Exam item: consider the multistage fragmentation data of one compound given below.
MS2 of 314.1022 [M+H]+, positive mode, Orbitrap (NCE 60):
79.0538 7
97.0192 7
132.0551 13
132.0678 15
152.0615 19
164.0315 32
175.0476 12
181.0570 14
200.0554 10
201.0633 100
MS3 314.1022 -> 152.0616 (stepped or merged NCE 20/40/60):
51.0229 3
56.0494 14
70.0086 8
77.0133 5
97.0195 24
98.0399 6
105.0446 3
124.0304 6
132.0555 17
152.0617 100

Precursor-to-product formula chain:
C13H12F4N5+ -(C6H5F3N2)-> C7H7FN3+
Formula	C13H11F4N5
Smiles	Fc1cncnc1NC1CN(c2cc(C(F)(F)F)ccn2)C1
